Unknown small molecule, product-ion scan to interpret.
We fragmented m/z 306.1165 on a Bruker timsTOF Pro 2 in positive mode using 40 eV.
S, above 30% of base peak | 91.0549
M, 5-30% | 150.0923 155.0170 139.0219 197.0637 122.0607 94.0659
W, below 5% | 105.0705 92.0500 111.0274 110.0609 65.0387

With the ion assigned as [M+H]+, the free molecule has mass 306.1165 - 1.0073 = 305.1092.
Of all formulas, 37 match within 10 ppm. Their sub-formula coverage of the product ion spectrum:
C9H19N7OS2 -0.1 ppm, 100%
C16H19NO3S +2.2 ppm, 100%
C11H14F3N5O2 -2.4 ppm, 100%
C13H17F2NO5 +5.7 ppm, 100%
Both C16H19NO3S and C9H19N7OS2 account for the product ions equally. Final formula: C16H19NO3S (+2.2 ppm, RDBE 8).
How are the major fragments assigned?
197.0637 C10H13O2S+, loss of C6H7NO
155.0170 C7H7O2S+, loss of C9H13NO
150.0923 C9H12NO+, loss of C7H8O2S
139.0219 C7H7OS+, loss of C9H13NO2
122.0607 C7H8NO+, loss of C9H12O2S
94.0659 C6H8N+, loss of C10H12O3S
91.0549 C7H7+, loss of C9H13NO3S
Observed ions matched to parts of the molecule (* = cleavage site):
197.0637 *CCCS(=O)(=O)c1cccc(C)c1
155.0170 *S(=O)(=O)c1cccc(C)c1
150.0923 *CCCn1ccc(C)cc1=O
122.0607 *Cn1ccc(C)cc1=O
Result: 4-methyl-1-[3-(3-methylbenzenesulfonyl)propyl]-1,2-dihydropyridin-2-one | C16H19NO3S | c1(S(=O)(=O)CCCn2ccc(C)cc2=O)cccc(C)c1
